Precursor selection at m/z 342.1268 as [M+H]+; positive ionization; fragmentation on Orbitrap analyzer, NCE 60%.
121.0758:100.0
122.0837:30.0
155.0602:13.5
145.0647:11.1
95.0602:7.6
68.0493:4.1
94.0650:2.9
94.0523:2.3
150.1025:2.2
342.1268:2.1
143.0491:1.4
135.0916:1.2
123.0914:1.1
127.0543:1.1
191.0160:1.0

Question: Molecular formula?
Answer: C18H19N3O2S
Question: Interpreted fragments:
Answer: 122.0837 C7H10N2+, 121.0758 C7H9N2+, 95.0602 C5H7N2+, 68.0493 C4H6N+
Question: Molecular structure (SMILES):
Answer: O=S(=O)(c1cccc2ccccc12)N1CC(Cn2cc(C)cn2)C1
